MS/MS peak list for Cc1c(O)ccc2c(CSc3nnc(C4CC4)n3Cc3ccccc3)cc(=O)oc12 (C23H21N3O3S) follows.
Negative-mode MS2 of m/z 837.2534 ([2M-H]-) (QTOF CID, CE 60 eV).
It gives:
160.052, 2.1
188.048, 32.0
230.076, 10.2 [C12H12N3S-]
418.123, 100.0 [C23H20N3O3S-]
CCS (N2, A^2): 270.9
